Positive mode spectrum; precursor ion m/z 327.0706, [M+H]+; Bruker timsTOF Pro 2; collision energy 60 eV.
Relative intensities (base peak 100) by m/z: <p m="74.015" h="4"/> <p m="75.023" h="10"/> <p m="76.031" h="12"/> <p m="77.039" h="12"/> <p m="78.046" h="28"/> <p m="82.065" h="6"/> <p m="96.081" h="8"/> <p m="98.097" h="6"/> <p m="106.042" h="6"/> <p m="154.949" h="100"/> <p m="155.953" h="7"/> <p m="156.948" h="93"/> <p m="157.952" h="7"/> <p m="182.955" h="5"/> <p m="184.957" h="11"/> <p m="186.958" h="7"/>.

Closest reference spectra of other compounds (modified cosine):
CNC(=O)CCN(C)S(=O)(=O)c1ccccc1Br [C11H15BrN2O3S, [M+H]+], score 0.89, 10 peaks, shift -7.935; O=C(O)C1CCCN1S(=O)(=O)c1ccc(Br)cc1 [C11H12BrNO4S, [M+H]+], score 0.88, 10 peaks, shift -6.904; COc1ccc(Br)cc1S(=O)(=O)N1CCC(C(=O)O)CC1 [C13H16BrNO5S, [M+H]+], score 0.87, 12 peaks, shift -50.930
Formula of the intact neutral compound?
C14H19BrN2O2
Major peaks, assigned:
154.949 C6H4Br+, 98.097 C6H12N+, 96.081 C6H10N+, 82.065 C5H8N+, 78.046 C6H6+, 77.039 C6H5+, 76.031 C6H4+, 75.023 C6H3+
What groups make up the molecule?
amide; primary amine; benzene ring; piperidine; aryl bromide
SMILES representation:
CC1CC(N)CCN1C(=O)COc1cccc(Br)c1
